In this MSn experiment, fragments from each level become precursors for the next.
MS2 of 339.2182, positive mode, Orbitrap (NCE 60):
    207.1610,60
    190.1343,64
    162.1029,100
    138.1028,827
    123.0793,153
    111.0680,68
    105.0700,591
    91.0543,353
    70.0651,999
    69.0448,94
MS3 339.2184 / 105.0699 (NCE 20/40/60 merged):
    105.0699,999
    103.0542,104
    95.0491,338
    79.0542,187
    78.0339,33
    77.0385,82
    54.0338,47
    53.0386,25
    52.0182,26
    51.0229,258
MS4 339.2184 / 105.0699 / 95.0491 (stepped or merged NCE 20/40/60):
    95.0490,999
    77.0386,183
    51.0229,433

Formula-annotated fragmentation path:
C20H27N4O+, minus C12H18N4O gives C8H9+
Q: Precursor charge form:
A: [M+H]+
Q: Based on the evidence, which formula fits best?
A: C20H26N4O
Q: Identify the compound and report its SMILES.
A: c1ccc(CCC(=O)N2CCC(Nc3ccnc(C(C)C)n3)C2)cc1
